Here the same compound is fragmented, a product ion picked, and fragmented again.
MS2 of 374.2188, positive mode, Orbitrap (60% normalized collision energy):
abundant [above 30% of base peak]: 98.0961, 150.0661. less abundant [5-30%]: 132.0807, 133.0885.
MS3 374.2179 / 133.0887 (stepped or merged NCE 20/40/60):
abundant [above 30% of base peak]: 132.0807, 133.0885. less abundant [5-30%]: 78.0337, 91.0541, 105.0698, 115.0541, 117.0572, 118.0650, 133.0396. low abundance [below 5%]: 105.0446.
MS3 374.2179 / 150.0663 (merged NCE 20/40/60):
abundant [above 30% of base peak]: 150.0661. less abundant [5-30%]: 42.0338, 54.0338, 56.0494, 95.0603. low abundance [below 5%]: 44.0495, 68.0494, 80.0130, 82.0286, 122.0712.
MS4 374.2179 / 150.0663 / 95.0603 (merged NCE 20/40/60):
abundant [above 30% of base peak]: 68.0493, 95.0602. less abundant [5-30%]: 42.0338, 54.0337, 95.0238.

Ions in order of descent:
C19H28N5O3+, minus C12H20N2O2 gives C7H8N3O+, minus C2HNO gives C5H7N2+
adduct	[M+H]+
formula	C19H27N5O3
smiles	Cc1cn2nc(OCC3CCN(C(=O)NCC4CCCO4)CC3)ccc2n1
